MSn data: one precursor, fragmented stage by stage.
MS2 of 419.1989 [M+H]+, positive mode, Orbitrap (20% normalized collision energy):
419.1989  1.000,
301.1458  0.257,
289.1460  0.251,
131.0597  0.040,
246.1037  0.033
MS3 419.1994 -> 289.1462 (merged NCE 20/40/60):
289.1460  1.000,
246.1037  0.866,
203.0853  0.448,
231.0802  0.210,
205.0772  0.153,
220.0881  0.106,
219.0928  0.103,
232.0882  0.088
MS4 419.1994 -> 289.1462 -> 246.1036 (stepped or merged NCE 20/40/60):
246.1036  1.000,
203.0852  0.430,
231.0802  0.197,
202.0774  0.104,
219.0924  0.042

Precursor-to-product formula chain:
C23H24FN6O+ -(C8H6N2)-> C15H18FN4O+ -(C2H5N)-> C13H13FN3O+
{"formula": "C23H23FN6O", "smiles": "C1CN(c2ncnc(-c3ccc(OC)cc3)c2F)CCN1Cc1nc2ccccc2[nH]1"}
